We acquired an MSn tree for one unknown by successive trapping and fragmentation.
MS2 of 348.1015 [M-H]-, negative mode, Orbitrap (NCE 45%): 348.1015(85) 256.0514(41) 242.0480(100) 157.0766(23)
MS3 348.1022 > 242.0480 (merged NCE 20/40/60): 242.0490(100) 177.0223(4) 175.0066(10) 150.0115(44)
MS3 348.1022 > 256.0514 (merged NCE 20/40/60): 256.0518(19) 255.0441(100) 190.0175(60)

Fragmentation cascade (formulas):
C19H15ClN5- -(C6H6N)-> C13H9ClN4-
{"formula": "C19H16ClN5", "smiles": "Cc1cc(NCc2cccnc2)n2ncc(-c3ccc(Cl)cc3)c2n1", "name": "3-(4-chlorophenyl)-5-methyl-N-(pyridin-3-ylmethyl)pyrazolo[1,5-a]pyrimidin-7-amine"}
